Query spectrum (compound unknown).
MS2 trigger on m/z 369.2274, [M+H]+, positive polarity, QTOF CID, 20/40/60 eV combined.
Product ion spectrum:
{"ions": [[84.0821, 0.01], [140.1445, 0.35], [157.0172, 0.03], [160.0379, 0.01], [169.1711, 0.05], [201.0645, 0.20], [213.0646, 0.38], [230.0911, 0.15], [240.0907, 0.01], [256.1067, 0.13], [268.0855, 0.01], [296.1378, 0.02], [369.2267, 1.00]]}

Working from [M+H]+: M = 369.2274 - 1.0073 = 368.2201 Da.
Tolerance 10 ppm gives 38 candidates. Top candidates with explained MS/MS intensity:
C14H33FN6S2 +2.5 ppm, 96%
C19H27F3N4 +3.6 ppm, 96%
C17H24N10 +4.3 ppm, 96%
Tied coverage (C19H27F3N4 / C17H24N10). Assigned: C19H27F3N4 | +3.6 ppm | RDBE 7
Given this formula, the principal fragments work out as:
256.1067 C12H13F3N3+, loss of C7H15N
230.0911 C10H11F3N3+, loss of C9H17N
213.0646 C10H8F3N2+, loss of C9H20N2
201.0645 C9H8F3N2+, loss of C10H20N2
140.1445 C9H18N+, loss of C10H10F3N3
Bond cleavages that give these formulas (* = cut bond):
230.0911 *NCc1nc2cc(C(F)(F)F)ccc2n1C
213.0646 *Cc1nc2cc(C(F)(F)F)ccc2n1C
201.0645 *c1nc2cc(C(F)(F)F)ccc2n1C
140.1445 *C1CC(C)(C)NC(C)(C)C1
With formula C19H27F3N4, the structure that explains the spectrum is Cn1c(CNC2CC(C)(C)NC(C)(C)C2)nc2cc(C(F)(F)F)ccc21.
